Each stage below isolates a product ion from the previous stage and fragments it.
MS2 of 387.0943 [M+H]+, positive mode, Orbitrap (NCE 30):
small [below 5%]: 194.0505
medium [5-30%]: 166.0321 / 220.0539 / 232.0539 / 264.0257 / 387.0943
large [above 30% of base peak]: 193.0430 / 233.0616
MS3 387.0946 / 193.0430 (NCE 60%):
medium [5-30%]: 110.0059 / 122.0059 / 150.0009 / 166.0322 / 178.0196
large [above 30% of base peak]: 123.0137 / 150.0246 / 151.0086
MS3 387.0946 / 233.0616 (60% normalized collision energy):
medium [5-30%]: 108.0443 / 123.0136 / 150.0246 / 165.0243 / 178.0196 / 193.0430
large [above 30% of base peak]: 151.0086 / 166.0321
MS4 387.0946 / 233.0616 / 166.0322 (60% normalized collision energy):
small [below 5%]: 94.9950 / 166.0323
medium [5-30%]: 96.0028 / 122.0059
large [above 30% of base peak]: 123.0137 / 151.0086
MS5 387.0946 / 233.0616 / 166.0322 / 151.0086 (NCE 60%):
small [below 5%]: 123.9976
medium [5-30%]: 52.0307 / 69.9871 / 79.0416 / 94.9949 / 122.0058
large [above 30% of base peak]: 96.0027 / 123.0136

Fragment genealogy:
C18H19N4O2S2+, minus C9H10N2OS gives C9H9N2OS+
C18H19N4O2S2+, minus C7H8NOS gives C11H11N3OS+, minus C3H3N2 gives C8H8NOS+, minus CH3 gives C7H5NOS+
{"formula": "C18H18N4O2S2", "smiles": "COc1ccc2c(c1)SCC(NNC1=Nc3ccc(OC)cc3SC1)=N2", "name": "7-methoxy-3-[2-(7-methoxy-2H-1,4-benzothiazin-3-yl)hydrazino]-2H-1,4-benzothiazine"}
